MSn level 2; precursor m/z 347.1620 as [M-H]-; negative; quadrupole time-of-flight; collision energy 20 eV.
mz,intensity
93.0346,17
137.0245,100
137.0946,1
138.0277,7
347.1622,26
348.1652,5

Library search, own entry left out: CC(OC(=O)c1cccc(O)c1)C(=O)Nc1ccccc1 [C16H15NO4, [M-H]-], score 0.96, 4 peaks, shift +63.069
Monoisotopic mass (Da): 348.1685
So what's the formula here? C18H24N2O5
If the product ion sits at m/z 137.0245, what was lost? C11H18N2O2
Chemical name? 4-{2-[(1-propanoylpiperidin-3-yl)formamido]ethoxy}benzoic acid
Assigned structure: CCC(=O)N1CCCC(C(=O)NCCOc2ccc(C(=O)O)cc2)C1
